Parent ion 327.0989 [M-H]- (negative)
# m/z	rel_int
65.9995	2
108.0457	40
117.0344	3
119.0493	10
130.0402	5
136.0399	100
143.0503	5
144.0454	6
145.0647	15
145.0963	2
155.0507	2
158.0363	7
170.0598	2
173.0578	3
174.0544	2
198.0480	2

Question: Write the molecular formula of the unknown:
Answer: C17H16N2O5
Question: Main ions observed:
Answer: 145.0647 C10H9O-; 136.0399 C7H6NO2-; 108.0457 C6H6NO-
Question: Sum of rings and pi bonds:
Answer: 11
Question: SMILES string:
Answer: O=C(NC(C(=O)O)c1ccc2c(c1)CCO2)c1cc(C2CC2)no1
Question: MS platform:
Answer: Bruker timsTOF Pro 2
Question: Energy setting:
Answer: 40 eV
Question: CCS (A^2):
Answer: 189.3
